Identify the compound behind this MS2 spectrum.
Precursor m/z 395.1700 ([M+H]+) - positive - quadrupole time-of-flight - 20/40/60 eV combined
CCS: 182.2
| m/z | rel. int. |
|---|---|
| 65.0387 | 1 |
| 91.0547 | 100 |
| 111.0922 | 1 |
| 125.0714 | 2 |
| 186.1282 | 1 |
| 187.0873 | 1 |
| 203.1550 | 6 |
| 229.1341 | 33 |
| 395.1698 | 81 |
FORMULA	C19H21F3N4O2
SMILES	O=C(NCc1cc(C(F)(F)F)on1)N1CC2CCN(Cc3ccccc3)C2C1
